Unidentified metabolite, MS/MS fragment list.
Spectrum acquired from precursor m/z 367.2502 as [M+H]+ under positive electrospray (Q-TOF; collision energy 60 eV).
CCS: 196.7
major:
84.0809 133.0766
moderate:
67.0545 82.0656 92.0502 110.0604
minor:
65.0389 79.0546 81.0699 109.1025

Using [M+H]+, the arithmetic 367.2502 - 1.0073 gives 366.2429 Da for M.
Formula: C22H30N4O, +2.6 ppm, RDBE 10 (one of 27 candidates at 10 ppm).
Explaining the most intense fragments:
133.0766 C8H9N2+, loss of C14H22N2O
110.0604 C6H8NO+, loss of C16H23N3
92.0502 C6H6N+, loss of C16H25N3O
84.0809 C5H10N+, loss of C17H21N3O; tetrahydropyridinium (piperidine type)
82.0656 C5H8N+, loss of C17H23N3O
67.0545 C5H7+, loss of C17H24N4O
65.0389 C5H5+, loss of C17H26N4O
Spectrum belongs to 4-(2-methyl-1H-1,3-benzodiazol-1-yl)-N-{spiro[2.5]octan-1-yl}piperidine-1-carboxamide (C22H30N4O); structure given as C1(NC(=O)N2CCC(n3c(C)nc4ccccc43)CC2)CC12CCCCC2.
